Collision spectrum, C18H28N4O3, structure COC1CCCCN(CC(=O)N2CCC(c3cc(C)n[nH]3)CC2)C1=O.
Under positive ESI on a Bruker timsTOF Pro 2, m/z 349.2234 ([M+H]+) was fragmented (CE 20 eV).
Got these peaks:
tall: 166.135, 184.098 | medium: 128.108, 156.103, 349.224
Collision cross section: 175.8
